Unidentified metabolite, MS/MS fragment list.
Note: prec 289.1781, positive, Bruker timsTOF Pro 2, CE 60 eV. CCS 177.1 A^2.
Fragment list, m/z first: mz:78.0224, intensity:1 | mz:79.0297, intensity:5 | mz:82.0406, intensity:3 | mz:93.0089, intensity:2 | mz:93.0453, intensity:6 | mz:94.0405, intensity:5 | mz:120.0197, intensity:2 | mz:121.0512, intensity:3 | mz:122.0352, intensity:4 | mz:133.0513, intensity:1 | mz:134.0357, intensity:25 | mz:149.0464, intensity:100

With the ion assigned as [M+H]+, the free molecule has mass 289.1781 - 1.0073 = 288.1708.
My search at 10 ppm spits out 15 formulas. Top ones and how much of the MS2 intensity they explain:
C11H21FN6O2 -0.6 ppm, 94%
C14H20N6O +3.3 ppm, 100%
C9H20F4N6 +7.9 ppm, 68%
C13H24N2O5 +8.0 ppm, 72%
Note: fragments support C14H20N6O best. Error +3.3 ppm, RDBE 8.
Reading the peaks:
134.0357 C6H4N3O+, loss of C8H17N3
122.0352 C5H4N3O+, loss of C9H17N3
94.0405 C4H4N3+, loss of C10H17N3O
93.0453 C5H5N2+, loss of C9H16N4O
79.0297 C4H3N2+, loss of C10H18N4O
We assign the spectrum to rac-1-methyl-N-[(1R,2R)-2-(2-methylpropyl)cyclopropyl]-5-(4H-1,2,4-triazol-4-yl)-1H-pyrazole-4-carboxamide, formula C14H20N6O, SMILES CC(C)CC1CC1NC(=O)c1cnn(C)c1-n1cnnc1.
Why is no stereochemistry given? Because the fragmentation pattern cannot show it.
